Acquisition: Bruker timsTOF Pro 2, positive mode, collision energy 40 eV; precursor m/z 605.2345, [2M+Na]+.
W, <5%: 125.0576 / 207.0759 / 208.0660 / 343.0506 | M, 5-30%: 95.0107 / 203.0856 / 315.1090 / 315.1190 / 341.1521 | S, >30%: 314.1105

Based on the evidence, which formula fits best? C14H17N3O4
Structure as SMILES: CC(C)c1nnc(C2COCCN2C(=O)c2ccoc2)o1
Identity: 4-(furan-3-carbonyl)-3-[5-(propan-2-yl)-1,3,4-oxadiazol-2-yl]morpholine
